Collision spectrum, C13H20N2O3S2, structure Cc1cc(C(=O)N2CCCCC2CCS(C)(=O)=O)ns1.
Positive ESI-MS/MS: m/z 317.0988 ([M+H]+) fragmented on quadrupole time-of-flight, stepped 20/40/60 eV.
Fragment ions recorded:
95.086 16 C7H11+
98.007 22 C4H4NS+
126.002 66 C5H4NOS+
143.028 9 C5H7N2OS+
155.028 15 C6H7N2OS+
209.076 3 C10H13N2OS+
237.106 7 C12H17N2OS+
299.089 8 C13H19N2O2S2+
317.099 100 C13H21N2O3S2+
